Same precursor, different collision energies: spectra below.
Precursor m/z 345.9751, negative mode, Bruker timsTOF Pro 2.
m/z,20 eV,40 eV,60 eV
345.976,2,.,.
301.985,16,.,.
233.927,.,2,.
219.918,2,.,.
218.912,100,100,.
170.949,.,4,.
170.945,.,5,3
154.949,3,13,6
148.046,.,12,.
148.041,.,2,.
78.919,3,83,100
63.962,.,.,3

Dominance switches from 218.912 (C6H4BrO2S-) to 78.919 (Br-) across the collision energy range.
Q: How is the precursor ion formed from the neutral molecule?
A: [M-H]-
Q: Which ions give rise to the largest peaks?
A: 301.985 C11H13BrNO2S-; 218.912 C6H4BrO2S-; 154.949 C6H4Br-; 148.046 C5H10NO2S-; 78.919 Br-
Q: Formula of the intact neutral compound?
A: C12H14BrNO4S
Q: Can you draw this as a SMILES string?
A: CC1CCN(S(=O)(=O)c2cc(Br)ccc2C(=O)O)C1
